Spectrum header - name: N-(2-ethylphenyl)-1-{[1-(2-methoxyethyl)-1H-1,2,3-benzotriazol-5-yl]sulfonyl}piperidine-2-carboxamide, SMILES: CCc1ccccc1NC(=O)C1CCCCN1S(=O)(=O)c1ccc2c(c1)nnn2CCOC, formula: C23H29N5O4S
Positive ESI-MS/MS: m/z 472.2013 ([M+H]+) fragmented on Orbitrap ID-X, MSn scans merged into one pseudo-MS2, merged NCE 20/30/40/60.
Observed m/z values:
45.0335=0.13 = C2H5O+; 59.0491=0.17 = C3H7O+; 65.0385=0.17 = C5H5+; 77.0385=0.20 = C6H5+; 79.0541=0.12 = C6H7+; 89.0385=0.74 = C7H5+;
91.0541=0.37 = C7H7+; 104.0494=0.35 = C7H6N+; 105.0572=0.61 = C7H7N+; 116.0494=0.18 = C8H6N+; 117.0572=0.33 = C8H7N+; 133.0521=0.39 = C8H7NO+;
134.0599=0.19 = C8H8NO+; 148.0755=0.13 = C9H10NO+; 164.0705=0.12; 190.0433=0.13; 204.0880=0.65; 218.0379=0.14;
240.0438=0.55 = C9H10N3O3S+; 323.1172=1.00 = C14H19N4O3S+
